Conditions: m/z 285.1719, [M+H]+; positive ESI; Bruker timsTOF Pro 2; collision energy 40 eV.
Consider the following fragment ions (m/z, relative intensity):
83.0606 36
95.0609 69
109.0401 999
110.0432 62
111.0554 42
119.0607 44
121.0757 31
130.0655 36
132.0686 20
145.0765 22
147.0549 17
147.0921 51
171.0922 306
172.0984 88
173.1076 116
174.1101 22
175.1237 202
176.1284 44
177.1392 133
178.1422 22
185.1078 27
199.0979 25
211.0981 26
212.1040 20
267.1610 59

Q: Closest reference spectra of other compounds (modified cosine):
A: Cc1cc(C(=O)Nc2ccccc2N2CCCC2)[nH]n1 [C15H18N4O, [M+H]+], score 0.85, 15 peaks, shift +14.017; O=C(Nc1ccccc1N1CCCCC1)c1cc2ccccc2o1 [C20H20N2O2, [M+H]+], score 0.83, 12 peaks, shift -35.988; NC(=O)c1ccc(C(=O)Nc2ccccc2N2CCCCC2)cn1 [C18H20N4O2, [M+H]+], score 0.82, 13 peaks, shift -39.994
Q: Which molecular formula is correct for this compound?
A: C16H20N4O
Q: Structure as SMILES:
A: Cc1cc(C(=O)Nc2ccccc2N2CCCCC2)[nH]n1
